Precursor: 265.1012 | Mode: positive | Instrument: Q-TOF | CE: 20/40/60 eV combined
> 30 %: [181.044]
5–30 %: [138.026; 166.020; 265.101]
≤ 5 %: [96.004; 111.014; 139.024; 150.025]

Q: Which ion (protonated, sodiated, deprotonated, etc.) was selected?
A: [M+H]+
Q: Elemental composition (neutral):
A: C13H16N2O2S
Q: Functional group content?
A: amide, methoxy, benzene ring, thiazole
Q: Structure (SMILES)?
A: COc1ccc2nc(NC(=O)CC(C)C)sc2c1
Q: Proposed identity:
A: N-(6-methoxy-1,3-benzothiazol-2-yl)-3-methylbutanamide
